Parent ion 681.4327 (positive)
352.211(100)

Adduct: [2M+Na]+
Formula: C18H27N5O
Fragments: 352.211 C18H27N5NaO+
Instrument: Bruker timsTOF Pro 2
Collision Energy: 20/40/60 eV combined
Ccs: 253.3
